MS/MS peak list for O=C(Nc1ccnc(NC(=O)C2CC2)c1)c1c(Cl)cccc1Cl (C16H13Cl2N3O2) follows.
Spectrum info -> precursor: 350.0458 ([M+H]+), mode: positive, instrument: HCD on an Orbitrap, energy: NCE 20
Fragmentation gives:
179.0817  3 | 282.0198  10 | 332.0353  5 | 350.0459  100
